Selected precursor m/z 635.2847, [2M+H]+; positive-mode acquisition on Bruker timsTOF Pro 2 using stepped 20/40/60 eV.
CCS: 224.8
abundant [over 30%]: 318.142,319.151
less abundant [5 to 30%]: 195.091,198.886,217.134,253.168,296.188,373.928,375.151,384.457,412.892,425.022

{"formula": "C16H19N3O4", "fragments": "217.134 C13H17N2O+", "smiles": "CC1CCN(C(=O)COc2ccc3oc(C(N)=O)nc3c2)CC1", "name": "5-[2-(4-methylpiperidin-1-yl)-2-oxoethoxy]-1,3-benzoxazole-2-carboxamide"}
